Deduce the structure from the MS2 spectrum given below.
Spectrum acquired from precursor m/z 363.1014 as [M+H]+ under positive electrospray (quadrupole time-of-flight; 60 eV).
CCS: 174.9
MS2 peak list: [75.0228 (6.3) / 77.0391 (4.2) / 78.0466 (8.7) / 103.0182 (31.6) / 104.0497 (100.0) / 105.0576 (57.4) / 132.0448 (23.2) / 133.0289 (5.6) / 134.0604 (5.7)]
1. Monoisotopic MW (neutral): 362.0936
2. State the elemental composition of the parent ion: C17H19N2O5S+
3. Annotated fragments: 132.0448 C8H6NO+, 105.0576 C7H7N+, 104.0497 C7H6N+, 103.0182 C7H3O+, 78.0466 C6H6+
4. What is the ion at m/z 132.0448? C8H6NO+
5. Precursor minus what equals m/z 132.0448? C9H13NO4S
6. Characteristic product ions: 77.0391 = phenyl
7. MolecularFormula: C17H18N2O5S
8. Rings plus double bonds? 10
9. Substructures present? ester; amide; methoxy; aniline nitrogen; sulfonamide; benzene ring
10. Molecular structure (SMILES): CNC(=O)c1ccc(S(=O)(=O)N(C)c2ccccc2C(=O)OC)cc1
